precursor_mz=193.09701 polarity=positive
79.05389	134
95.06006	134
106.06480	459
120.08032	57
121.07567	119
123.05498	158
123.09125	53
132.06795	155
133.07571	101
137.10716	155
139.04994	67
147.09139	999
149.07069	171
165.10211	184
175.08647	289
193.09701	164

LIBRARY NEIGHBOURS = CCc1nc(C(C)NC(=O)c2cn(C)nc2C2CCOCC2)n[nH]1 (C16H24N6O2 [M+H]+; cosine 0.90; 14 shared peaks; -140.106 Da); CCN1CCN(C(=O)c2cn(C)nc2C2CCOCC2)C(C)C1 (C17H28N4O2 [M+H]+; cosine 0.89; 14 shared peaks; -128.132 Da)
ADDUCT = [M+H-H2O]+
NEUTRAL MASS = 210.1004
CANDIDATE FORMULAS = C8H16F2N2S (+0.3 ppm), C10H14N2O3 (-0.7 ppm), C5H15ClN6O (+3.4 ppm)
FORMULA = C10H14N2O3
PRECURSOR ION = C10H13N2O2+
GROUPS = carboxylic acid, pyrazole
SMILES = Cn1cc(C(=O)O)c(C2CCOCC2)n1
NAME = 1-methyl-3-(oxan-4-yl)-1H-pyrazole-4-carboxylic acid
INSTRUMENT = Orbitrap ID-X
COLLISION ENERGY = NCE 30
